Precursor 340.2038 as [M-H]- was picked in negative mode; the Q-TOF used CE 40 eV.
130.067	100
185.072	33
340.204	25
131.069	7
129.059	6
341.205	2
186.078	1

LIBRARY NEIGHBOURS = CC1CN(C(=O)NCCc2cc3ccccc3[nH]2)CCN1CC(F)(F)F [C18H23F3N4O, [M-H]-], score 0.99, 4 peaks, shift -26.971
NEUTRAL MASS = 341.2103
CANDIDATE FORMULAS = C12H29ClFN7O (+1.4 ppm), C20H27N3O2 (+2.2 ppm), C10H31N9S2 (-9.7 ppm); 29 CHNOPSFCl formulas within 10 ppm
FORMULA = C20H27N3O2
SMILES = O=C(NCCc1cccc2[nH]ccc12)N1CCC(C2CCCO2)CC1
NAME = N-[2-(1H-indol-4-yl)ethyl]-4-(oxolan-2-yl)piperidine-1-carboxamide
